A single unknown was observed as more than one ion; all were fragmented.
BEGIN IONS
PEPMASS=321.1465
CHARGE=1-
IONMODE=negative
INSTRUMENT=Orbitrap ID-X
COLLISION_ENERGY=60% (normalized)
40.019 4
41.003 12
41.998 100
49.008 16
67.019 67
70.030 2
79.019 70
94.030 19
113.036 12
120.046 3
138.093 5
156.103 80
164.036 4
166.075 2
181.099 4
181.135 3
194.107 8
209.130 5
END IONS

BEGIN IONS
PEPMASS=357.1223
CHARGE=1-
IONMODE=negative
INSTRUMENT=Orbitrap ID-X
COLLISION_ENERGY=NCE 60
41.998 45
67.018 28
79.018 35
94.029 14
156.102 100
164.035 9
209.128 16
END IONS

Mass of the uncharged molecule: 322.1538 from 321.1465 as [M-H]-, 322.1529 from 357.1223 as [M+Cl]-.
Question: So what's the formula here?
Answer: C16H22N2O5
Question: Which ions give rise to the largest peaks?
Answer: from the [M-H]- precursor, 156.103 C8H14NO2-, 94.030 C5H4NO-, 79.019 C5H3O-, 67.019 C4H3O-, 41.998 CNO-
Question: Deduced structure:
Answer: O=C(C(C)NC(=O)c1ccco1)N1CCCC(CCC(=O)O)C1
